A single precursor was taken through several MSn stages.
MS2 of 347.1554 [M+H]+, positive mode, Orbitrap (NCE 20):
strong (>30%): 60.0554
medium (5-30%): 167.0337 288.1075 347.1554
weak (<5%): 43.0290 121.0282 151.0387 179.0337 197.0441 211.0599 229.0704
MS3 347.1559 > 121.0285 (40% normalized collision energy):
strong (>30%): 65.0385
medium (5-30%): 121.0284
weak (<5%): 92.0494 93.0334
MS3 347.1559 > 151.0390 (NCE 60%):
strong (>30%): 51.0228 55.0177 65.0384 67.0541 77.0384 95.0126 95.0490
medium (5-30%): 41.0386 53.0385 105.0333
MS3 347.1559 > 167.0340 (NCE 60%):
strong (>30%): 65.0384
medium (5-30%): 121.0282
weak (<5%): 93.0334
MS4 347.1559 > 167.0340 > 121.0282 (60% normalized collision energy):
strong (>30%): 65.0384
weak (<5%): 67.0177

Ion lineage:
C13H23N4O7+ -(C6H18N4O5)-> C7H5O2+
C13H23N4O7+ -(C5H16N4O4)-> C8H7O3+
C13H23N4O7+ -(C5H16N4O3)-> C8H7O4+ -(CH2O2)-> C7H5O2+
FORMULA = C13H22N4O7
SMILES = COC(C(O)CO)C1OC(C(=O)O)=CC(N=C(N)N)C1NC(C)=O
NAME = Laninamivir
